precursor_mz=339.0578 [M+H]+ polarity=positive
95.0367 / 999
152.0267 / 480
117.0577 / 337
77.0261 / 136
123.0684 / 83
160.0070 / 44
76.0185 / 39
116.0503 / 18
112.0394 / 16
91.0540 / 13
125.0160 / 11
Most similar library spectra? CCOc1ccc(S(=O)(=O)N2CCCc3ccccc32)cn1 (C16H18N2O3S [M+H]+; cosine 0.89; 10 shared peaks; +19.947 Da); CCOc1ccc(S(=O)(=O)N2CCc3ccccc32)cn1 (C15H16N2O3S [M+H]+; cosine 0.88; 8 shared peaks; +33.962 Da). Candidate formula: C15H15ClN2O3S. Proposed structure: c12ccc(Cl)cc1N(S(=O)(=O)c1ccc(OCC)nc1)CC2. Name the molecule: 6-chloro-1-[(6-ethoxypyridin-3-yl)sulfonyl]-2,3-dihydro-1H-indole. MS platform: Bruker timsTOF Pro 2. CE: 60 eV.
